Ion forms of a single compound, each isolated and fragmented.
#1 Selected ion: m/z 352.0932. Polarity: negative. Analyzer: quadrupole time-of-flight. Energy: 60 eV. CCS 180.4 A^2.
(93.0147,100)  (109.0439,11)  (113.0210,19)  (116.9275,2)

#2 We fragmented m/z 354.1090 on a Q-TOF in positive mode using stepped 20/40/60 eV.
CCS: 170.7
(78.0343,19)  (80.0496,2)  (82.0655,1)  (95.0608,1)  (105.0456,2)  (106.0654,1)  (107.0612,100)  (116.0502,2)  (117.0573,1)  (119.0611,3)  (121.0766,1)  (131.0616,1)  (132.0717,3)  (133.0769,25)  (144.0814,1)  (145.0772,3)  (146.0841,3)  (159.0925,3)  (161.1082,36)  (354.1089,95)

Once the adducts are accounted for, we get 353.1005 from 352.0932 as [M-H]-, 353.1017 from 354.1090 as [M+H]+.
1. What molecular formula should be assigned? C16H17F2N3O2S
2. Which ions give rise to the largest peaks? from the [M+H]+ precursor, 78.0343 C5H4N+
3. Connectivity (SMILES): O=S(=O)(NC1CCN(c2ccccn2)CC1)c1c(F)cccc1F
